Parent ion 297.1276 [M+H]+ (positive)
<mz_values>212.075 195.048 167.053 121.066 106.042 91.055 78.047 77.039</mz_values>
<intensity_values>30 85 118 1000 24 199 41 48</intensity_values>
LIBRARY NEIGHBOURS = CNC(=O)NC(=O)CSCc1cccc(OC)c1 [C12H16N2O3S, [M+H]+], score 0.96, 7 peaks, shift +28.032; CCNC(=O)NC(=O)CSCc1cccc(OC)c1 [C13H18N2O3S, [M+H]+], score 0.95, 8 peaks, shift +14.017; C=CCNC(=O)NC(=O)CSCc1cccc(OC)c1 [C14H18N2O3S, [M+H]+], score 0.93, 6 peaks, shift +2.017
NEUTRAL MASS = 296.1195
CANDIDATE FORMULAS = C14H20N2O3S (+2.9 ppm), C11H19ClF2N4O (-4.1 ppm), C17H16F4 (+5.1 ppm), C10H20N2O8 (-5.5 ppm); 32 CHNOPSFCl formulas within 10 ppm
FORMULA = C14H20N2O3S
FRAGMENTS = 212.075 C10H14NO2S+; 195.048 C10H11O2S+; 167.053 C9H11OS+; 121.066 C8H9O+; 91.055 C7H7+; 78.047 C6H6+; 77.039 C6H5+
DIAGNOSTIC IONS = 91.055 = benzyl/tropylium; 77.039 = phenyl
SMILES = CCCNC(=O)NC(=O)CSCc1cccc(OC)c1
INSTRUMENT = Bruker timsTOF Pro 2
COLLISION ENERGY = 20/40/60 eV combined
CCS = 160.6
